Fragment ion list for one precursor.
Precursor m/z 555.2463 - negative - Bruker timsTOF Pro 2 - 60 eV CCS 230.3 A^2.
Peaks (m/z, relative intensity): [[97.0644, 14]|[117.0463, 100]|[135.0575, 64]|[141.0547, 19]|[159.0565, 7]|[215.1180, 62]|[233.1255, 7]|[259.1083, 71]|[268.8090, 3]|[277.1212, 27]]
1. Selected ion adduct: [2M-H]-
2. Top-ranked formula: C14H18N2O4
3. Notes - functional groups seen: carboxylic acid, amide, benzene ring
4. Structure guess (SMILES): CC(C)(CC(=O)O)CC(=O)Nc1ccccc1C(N)=O
